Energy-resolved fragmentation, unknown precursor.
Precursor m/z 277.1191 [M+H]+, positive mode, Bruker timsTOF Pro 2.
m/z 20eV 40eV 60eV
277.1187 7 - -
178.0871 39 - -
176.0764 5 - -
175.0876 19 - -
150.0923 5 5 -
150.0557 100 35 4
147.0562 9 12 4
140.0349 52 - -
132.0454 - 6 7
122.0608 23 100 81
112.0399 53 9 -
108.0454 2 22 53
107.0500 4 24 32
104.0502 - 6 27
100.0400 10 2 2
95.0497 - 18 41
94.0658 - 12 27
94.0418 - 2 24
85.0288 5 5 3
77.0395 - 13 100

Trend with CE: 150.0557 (C8H8NO2+) dominant early, 77.0395 (C6H5+) dominant late.
Q: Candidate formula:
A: C14H16N2O4
Q: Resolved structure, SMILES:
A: c1cc(OCC)ccc1NC(=O)COc1cc(C)on1
